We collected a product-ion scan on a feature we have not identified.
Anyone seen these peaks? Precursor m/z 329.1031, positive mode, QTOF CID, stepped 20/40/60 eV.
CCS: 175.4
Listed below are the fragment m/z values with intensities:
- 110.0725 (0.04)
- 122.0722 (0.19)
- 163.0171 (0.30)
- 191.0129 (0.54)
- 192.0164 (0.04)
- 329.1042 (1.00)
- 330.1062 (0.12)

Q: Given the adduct [M+H]+, what is the neutral mass? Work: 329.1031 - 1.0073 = 328.0958 Da.
Taking C14H12F4N4O from the 69 candidates at 10 ppm (+3.4 ppm error, RDBE 9).
Key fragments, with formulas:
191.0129 C8H3F4O+, loss of C6H10N4
163.0171 C7H3F4+, loss of C7H10N4O
Substructure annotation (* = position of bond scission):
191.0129 *C(=O)c1ccc(F)c(C(F)(F)F)c1
163.0171 *c1ccc(F)c(C(F)(F)F)c1
Taken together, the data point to O=C(NCc1nnc2n1CCC2)c1ccc(F)c(C(F)(F)F)c1 (C14H12F4N4O).
Closely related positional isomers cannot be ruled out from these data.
